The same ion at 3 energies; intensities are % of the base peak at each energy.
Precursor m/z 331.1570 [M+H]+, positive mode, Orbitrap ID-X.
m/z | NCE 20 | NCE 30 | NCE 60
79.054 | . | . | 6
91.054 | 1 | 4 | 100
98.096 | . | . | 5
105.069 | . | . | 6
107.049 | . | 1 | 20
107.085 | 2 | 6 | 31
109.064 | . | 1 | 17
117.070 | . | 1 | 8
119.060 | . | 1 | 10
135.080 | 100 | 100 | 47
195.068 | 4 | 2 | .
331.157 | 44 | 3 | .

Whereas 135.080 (C9H11O+) is the most intense fragment under gentle conditions, 91.054 (C7H7+) prevails under harsh ones.
Key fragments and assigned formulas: 135.080 C9H11O+, 109.064 C7H9O+, 107.085 C8H11+, 107.049 C7H7O+, 91.054 C7H7+. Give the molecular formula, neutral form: C19H23ClN2O. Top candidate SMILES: CCOc1ccccc1CN1CCN(c2ccc(Cl)cc2)CC1.
